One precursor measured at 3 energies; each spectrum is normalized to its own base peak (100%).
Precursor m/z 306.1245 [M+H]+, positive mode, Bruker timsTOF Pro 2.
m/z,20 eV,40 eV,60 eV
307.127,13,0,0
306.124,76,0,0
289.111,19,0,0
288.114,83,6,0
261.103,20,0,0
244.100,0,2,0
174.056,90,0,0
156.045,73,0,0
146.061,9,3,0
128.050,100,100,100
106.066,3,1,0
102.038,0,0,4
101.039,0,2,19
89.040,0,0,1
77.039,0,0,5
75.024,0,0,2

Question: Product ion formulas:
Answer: 288.114 C18H14N3O+; 261.103 C17H13N2O+; 156.045 C10H6NO+; 128.050 C9H6N+; 101.039 C8H5+
Question: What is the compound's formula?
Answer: C18H15N3O2
Question: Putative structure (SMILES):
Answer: NC(=O)Cc1ccc(NC(=O)c2nccc3ccccc23)cc1
